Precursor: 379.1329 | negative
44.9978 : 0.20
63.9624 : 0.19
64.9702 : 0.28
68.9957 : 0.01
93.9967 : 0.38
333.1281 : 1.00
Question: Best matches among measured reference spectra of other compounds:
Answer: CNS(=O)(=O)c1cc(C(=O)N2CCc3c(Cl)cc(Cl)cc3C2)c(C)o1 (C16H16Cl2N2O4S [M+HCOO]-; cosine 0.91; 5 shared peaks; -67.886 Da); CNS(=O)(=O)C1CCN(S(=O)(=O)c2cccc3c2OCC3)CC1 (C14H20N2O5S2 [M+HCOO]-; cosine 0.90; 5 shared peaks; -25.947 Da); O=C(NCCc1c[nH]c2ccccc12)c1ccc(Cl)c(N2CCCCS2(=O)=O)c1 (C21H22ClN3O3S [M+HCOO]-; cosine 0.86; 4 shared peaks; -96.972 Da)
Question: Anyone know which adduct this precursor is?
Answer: [M+HCOO]-
Question: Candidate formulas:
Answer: C15H24F2N2S2 (-0.6 ppm), C13H26F3O2PS (+1.1 ppm), C17H22N2O3S (-1.2 ppm), C11H25Cl2FN4O2 (+2.5 ppm), C17H25ClF2S (+4.0 ppm); 33 CHNOPSFCl formulas within 5 ppm
Question: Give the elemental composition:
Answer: C17H22N2O3S
Question: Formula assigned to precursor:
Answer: C18H23N2O5S-
Question: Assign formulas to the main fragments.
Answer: 333.1281 C17H21N2O3S-; 93.9967 CH4NO2S-; 64.9702 HO2S-; 63.9624 O2S-
Question: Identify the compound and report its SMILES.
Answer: CNS(=O)(=O)C1CCN(C(=O)c2ccc3c(c2)CCC=C3)CC1
Question: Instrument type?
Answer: Orbitrap ID-X
Question: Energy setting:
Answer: merged NCE 15/20/60
